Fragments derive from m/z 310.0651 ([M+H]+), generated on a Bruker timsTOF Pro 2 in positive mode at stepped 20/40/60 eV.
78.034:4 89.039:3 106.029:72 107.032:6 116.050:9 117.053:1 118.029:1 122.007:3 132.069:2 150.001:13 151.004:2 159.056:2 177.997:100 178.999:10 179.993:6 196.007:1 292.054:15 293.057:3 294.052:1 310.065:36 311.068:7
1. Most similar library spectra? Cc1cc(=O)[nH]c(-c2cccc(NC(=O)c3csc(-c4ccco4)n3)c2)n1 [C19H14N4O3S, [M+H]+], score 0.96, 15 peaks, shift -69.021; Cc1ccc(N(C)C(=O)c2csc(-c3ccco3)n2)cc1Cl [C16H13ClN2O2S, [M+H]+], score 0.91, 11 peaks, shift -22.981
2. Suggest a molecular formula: C16H11N3O2S
3. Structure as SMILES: O=C(Nc1cccc2[nH]ccc12)c1csc(-c2ccco2)n1
